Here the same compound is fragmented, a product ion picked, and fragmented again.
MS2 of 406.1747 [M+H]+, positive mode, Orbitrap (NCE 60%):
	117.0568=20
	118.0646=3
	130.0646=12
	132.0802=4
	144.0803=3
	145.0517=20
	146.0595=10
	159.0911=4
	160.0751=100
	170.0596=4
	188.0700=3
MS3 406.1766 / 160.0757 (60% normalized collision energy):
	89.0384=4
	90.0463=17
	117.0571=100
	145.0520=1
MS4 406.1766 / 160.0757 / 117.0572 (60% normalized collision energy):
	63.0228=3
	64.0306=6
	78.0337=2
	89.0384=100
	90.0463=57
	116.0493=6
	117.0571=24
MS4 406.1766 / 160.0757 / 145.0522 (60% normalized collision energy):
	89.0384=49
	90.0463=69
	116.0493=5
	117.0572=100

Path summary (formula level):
C23H24N3O4+, minus C13H14N2O3 gives C10H10NO+, minus C2H3O gives C8H7N+
C23H24N3O4+, minus C13H14N2O3 gives C10H10NO+, minus CH3 gives C9H7NO+
1. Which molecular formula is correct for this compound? C23H23N3O4
2. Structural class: Carboxylic acids and derivatives
3. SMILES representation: COc1ccc2c(ccn2CCC(=O)NC(Cc2c[nH]c3ccccc23)C(=O)O)c1
